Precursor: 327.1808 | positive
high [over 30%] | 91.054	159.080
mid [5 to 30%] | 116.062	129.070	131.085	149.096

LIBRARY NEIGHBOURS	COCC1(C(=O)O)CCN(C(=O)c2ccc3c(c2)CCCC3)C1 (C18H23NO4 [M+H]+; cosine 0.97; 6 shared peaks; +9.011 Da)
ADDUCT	[M+H]+
NEUTRAL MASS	326.1743
CANDIDATE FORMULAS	C13H23ClN8 (+0.3 ppm), C18H22N4O2 (-2.3 ppm), C11H27N4O5P (+5.0 ppm); 17 CHNOPSFCl formulas within 5 ppm
FORMULA	C18H22N4O2
PRECURSOR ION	C18H23N4O2+
RDBE	10
SMILES	O=C(c1ccc2c(c1)CCCC2)N1CCCCC1c1nc(=O)[nH][nH]1
NAME	5-[1-(5,6,7,8-tetrahydronaphthalene-2-carbonyl)piperidin-2-yl]-2,3-dihydro-1H-1,2,4-triazol-3-one
INSTRUMENT	Orbitrap ID-X
COLLISION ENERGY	NCE 60
